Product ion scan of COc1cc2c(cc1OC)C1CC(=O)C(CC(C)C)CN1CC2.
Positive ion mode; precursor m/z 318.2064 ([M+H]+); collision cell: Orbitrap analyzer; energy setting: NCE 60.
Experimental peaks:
Major, > 30 % at m/z 160.0884 [C11H12O+]; 191.1070 [C12H15O2+]; 176.0837 [C11H12O2+]; 165.0913 [C10H13O2+]; 150.0676 [C9H10O2+].
Moderate, 5–30 % at m/z 190.0867 [C11H12NO2+]; 192.1024 [C11H14NO2+]; 121.0646 [C8H9O+]; 81.0696 [C6H9+]; 220.1341 [C13H18NO2+]; 105.0698 [C8H9+]; 177.0915 [C11H13O2+].
